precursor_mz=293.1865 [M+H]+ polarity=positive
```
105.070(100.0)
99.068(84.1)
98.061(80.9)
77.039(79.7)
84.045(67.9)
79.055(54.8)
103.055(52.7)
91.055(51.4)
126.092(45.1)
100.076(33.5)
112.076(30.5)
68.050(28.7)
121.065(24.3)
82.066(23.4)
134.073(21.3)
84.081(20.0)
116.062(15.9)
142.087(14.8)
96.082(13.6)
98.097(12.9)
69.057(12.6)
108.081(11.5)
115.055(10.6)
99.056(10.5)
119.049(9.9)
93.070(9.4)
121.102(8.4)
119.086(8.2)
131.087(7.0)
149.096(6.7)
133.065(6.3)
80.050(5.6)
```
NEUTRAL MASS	292.1787
FORMULA	C16H24N2O3
DIAGNOSTIC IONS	100.076 = methylene-morpholinium; 77.039 = phenyl
SMILES	N1(CCOc2cc(C)ccc2C)CCOC(C)C1C(N)=O
INSTRUMENT	Bruker timsTOF Pro 2
COLLISION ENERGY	60 eV
CCS	170.7
